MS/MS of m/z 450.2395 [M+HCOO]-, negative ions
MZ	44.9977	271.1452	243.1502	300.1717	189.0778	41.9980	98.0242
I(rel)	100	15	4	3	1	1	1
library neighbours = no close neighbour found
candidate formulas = C17H32F5N3O2 (-0.4 ppm), C25H31N3O2 (-0.8 ppm), C12H30F3N9O3 (-2.6 ppm), C20H34F3N3S (-3.1 ppm), C14H33F2N5O6 (+3.5 ppm); 23 CHNOPSFCl formulas within 5 ppm
formula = C25H31N3O2
groups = amide; lactam; tertiary amine; benzene ring; piperidine
smiles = C1(NC(=O)C2CC(=O)N(CCc3ccccc3)C2)CCN(Cc2ccccc2)CC1
name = N-(1-BENZYLPIPERIDIN-4-YL)-5-OXO-1-(2-PHENYLETHYL)PYRROLIDINE-3-CARBOXAMIDE
instrument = Orbitrap ID-X
collision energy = NCE 60%
